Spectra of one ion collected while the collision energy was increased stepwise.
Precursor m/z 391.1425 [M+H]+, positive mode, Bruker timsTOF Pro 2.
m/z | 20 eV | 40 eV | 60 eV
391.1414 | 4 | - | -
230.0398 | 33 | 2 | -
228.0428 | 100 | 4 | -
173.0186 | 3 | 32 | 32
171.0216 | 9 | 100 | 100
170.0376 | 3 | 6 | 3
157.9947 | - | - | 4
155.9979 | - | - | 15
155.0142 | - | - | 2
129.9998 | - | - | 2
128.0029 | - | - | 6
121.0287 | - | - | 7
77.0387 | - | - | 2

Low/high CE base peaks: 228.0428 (C10H11ClNO3+) / 171.0216 (C8H8ClO2+).
{"fragments": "228.0428 C10H11ClNO3+; 171.0216 C8H8ClO2+; 155.9979 C7H5ClO2+", "formula": "C20H23ClN2O4", "smiles": "COc1cc(CNCC2CCOc3ccccc32)cc(Cl)c1OCC(N)=O"}
